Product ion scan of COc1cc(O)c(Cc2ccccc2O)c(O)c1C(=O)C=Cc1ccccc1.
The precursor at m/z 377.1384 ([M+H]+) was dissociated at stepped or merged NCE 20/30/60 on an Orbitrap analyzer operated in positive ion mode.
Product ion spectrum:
mass = 79.0540 int = 2 ion = C6H7+, mass = 91.0541 int = 3 ion = C7H7+, mass = 95.0489 int = 4 ion = C6H7O+, mass = 107.0490 int = 11 ion = C7H7O+, mass = 113.0231 int = 5, mass = 131.0491 int = 2 ion = C9H7O+, mass = 151.0388 int = 6 ion = C8H7O3+, mass = 167.0340 int = 24 ion = C8H7O4+, mass = 179.0340 int = 100 ion = C9H7O4+, mass = 197.0445 int = 3, mass = 271.0967 int = 25 ion = C16H15O4+, mass = 283.0967 int = 65 ion = C17H15O4+, mass = 377.1384 int = 15 ion = C23H21O5+
